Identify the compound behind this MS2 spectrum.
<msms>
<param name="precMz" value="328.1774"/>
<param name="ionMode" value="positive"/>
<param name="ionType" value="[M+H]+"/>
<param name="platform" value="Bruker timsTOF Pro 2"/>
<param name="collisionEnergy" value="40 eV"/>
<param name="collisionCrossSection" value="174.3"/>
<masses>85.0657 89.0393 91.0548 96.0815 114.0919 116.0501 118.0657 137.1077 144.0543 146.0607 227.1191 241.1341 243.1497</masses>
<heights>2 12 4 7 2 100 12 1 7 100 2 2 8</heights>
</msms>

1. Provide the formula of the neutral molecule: C17H21N5O2
2. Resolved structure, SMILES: COc1ccc(C#N)cc1CN1CCCC(O)(Cn2ccnn2)C1
